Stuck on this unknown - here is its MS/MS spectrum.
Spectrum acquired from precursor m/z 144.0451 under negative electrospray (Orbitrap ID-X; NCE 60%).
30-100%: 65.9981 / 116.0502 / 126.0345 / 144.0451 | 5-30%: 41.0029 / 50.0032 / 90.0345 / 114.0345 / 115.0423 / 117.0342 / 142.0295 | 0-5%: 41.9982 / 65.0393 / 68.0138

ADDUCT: [M-H]-
NEUTRAL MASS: 145.0528
PRECURSOR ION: C9H6NO-
FRAGMENTS: 126.0345 C9H4N-; 116.0502 C8H6N-; 115.0423 C8H5N-; 114.0345 C8H4N-
NEUTRAL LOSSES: H2O (water) to 126.0345; CO (carbon monoxide) to 116.0502; CH2O (formaldehyde) to 114.0345
FORMULA: C9H7NO
RDBE: 7
CLASS: Indoles and derivatives / Indoles
NP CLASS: Alkaloids / Tryptophan alkaloids
GROUPS: aldehyde, benzene ring, indole
SMILES: O=Cc1c[nH]c2ccccc12
NAME: INDOLE-3-CARBOXALDEHYDE
REPORTED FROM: Isatis tinctoria, Taraxacum mongolicum, Taraxacum formosanum, Streptomyces antibioticus and 15 more
